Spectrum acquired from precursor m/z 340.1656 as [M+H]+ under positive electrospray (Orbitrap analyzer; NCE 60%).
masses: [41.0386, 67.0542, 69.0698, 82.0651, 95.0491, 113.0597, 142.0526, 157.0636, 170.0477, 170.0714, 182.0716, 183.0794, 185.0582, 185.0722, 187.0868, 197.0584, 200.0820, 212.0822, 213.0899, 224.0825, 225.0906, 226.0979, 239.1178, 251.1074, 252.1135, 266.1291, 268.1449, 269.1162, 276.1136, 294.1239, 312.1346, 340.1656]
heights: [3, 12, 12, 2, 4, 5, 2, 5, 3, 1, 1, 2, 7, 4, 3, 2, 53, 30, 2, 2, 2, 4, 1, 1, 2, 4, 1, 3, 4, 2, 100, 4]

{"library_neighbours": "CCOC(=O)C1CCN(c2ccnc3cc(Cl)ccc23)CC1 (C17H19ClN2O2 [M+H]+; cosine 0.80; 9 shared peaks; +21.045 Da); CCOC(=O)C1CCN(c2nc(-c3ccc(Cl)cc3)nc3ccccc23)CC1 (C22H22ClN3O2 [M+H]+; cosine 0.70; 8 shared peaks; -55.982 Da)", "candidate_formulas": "C19H21N3O3 (+0.1 ppm), C10H23FN7O3P (-0.2 ppm), C16H25ClF3NO (+1.9 ppm), C14H24F3N3OS (-2.6 ppm), C13H27Cl2N5O (-2.8 ppm); 22 CHNOPSFCl formulas within 5 ppm", "formula": "C19H21N3O3", "fragments": "312.1346 C17H18N3O3+, 212.0822 C12H10N3O+, 200.0820 C11H10N3O+, 69.0698 C5H9+, 67.0542 C5H7+", "rdbe": "11", "groups": "ester, methoxy, nitrile, benzene ring, pyridine, piperidine", "smiles": "CCOC(=O)C1CCN(c2c(C#N)cnc3cc(OC)ccc23)CC1"}
